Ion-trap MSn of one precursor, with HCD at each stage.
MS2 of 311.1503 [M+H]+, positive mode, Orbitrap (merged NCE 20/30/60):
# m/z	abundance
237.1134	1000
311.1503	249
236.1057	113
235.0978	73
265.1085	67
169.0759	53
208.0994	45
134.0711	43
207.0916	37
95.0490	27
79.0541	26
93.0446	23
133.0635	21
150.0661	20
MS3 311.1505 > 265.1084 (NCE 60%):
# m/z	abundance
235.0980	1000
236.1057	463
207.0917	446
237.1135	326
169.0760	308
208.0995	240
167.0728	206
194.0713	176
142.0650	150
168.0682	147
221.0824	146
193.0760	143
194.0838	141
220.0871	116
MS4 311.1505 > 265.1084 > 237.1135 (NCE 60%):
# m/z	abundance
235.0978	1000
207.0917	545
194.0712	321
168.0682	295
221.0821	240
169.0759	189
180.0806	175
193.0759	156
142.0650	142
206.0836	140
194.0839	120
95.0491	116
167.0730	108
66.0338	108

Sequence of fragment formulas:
C17H19N4O2+ -(C2H6O)-> C15H13N4O+ -(CO)-> C14H13N4+
Question: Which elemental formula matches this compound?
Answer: C17H18N4O2
Question: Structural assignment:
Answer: c1(C)[nH]nc2ncc(NC(=O)C(OCC)c3ccccc3)cc12
